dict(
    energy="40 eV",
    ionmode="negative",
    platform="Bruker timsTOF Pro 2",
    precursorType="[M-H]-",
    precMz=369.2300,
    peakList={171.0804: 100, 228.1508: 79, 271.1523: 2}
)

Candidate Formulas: C21H30N4O2 (+1.1 ppm), C17H35FO7 (+1.6 ppm), C15H35ClN4O4 (+7.0 ppm), C18H31F5N2 (-9.4 ppm), C11H34N10S2 (-9.9 ppm); 36 CHNOPSFCl formulas within 10 ppm
Formula: C21H30N4O2
Precursor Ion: C21H29N4O2-
Fragments: 228.1508 C14H18N3-
Groups: amide, pyridine, pyrazole
Smiles: CC(C)(C)n1nc(C)c2c(C(=O)NC(C)C3CCCO3)cc(C3CC3)nc21
Name: 1-tert-butyl-6-cyclopropyl-3-methyl-N-[1-(oxolan-2-yl)ethyl]-1H-pyrazolo[3,4-b]pyridine-4-carboxamide
